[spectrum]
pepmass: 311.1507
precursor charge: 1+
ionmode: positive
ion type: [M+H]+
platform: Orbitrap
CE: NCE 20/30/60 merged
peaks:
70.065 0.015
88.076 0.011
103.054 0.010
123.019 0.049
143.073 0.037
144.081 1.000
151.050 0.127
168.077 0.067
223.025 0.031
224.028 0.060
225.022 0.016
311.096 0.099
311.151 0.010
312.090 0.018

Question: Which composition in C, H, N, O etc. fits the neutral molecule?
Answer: C17H18N4O2
Question: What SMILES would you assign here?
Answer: Cc1cc2cc(CNC(=O)c3cnn4c3OCCC4)ccc2[nH]1
